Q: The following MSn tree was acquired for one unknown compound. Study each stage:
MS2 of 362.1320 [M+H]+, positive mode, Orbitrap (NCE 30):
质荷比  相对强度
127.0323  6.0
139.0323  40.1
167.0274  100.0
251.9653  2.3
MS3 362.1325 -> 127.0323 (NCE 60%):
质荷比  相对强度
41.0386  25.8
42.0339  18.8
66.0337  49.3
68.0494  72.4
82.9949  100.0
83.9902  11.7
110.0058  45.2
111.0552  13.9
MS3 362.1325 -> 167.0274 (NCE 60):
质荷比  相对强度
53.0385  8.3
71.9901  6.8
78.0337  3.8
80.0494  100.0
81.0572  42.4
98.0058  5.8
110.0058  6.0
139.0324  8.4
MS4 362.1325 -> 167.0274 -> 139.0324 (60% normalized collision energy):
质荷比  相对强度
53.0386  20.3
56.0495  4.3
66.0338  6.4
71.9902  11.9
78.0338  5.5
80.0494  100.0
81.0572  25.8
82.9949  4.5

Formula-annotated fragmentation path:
C21H20N3OS+ -(C16H13NO)-> C5H7N2S+
C21H20N3OS+ -(C14H13N)-> C7H7N2OS+ -(CO)-> C6H7N2S+
Candidate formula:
C21H19N3OS
Deduced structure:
Cc1ccnc(SCC(=O)N2c3ccccc3CCc3ccccc32)n1
